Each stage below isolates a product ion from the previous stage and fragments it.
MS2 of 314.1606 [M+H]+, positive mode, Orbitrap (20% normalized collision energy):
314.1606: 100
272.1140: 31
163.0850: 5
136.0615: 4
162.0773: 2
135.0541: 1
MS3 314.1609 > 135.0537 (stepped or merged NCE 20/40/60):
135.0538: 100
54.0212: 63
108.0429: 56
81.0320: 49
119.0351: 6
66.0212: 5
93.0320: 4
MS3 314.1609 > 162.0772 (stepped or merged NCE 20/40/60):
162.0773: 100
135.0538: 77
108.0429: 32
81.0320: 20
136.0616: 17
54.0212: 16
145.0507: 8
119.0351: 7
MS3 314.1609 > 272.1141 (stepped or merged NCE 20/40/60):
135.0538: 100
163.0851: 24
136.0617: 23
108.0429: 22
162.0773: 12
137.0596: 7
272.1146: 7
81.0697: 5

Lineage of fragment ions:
C16H20N5O2+ -(C11H15O2)-> C5H5N5+
C16H20N5O2+ -(C9H12O2)-> C7H8N5+
C16H20N5O2+ -(C3H6)-> C13H14N5O2+
FORMULA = C16H19N5O2
SMILES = CC(C)Oc1ccc(OCCn2cnc3c(N)ncnc32)cc1
NAME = 9-{2-[4-(propan-2-yloxy)phenoxy]ethyl}-9H-purin-6-amine
